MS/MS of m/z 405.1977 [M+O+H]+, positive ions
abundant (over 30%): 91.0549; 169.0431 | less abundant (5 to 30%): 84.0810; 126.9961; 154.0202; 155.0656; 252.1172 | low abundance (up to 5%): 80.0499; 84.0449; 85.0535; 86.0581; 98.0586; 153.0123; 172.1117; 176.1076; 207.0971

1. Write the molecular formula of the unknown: C20H28N4O2S
2. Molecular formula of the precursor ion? C20H29N4O3S+
3. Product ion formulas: 252.1172 C12H18N3OS+; 172.1117 C12H14N+; 169.0431 C7H9N2OS+; 154.0202 C6H6N2OS+; 126.9961 C4H3N2OS+; 91.0549 C7H7+; 84.0810 C5H10N+
4. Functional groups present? alcohol; tertiary amine; urea; benzene ring; pyrrolidine; thiazole
5. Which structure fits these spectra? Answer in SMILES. CC(C)c1cnc(NC(=O)N(C)CC2(O)CCN(Cc3ccccc3)C2)s1
6. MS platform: Bruker timsTOF Pro 2
7. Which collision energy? 60 eV
8. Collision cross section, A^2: 202.6
